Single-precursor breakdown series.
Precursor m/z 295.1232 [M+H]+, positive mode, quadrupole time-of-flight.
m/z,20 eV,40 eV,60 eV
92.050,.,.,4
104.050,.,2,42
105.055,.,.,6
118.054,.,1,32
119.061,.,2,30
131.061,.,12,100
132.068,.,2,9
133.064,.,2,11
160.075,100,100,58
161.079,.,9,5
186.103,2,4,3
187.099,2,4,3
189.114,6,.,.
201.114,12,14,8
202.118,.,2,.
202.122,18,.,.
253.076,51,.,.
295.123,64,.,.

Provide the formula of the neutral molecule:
C13H18N4O2S
Can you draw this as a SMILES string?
c1cccc(-c2nncn2C(C)C)c1NS(=O)(=O)CC
Give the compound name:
N-{2-[4-(propan-2-yl)-4H-1,2,4-triazol-3-yl]phenyl}ethane-1-sulfonamide
